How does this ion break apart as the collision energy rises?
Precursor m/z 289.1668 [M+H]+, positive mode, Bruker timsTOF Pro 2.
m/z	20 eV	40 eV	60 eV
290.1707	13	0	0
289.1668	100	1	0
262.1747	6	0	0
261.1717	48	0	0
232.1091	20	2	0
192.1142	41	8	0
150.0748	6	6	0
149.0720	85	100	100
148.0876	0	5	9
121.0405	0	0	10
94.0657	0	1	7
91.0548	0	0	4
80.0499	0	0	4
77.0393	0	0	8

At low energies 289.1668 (C15H21N4O2+) dominates the spectrum; 149.0720 (C8H9N2O+) does so at high energies.
Fragmentation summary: 261.1717 C14H21N4O+, 232.1091 C12H14N3O2+, 192.1142 C10H14N3O+, 149.0720 C8H9N2O+, 121.0405 C6H5N2O+. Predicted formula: C15H20N4O2. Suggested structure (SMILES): C1CC1N1CCN(C(=O)c2[nH]nc3c2CCCC3)CC1=O.
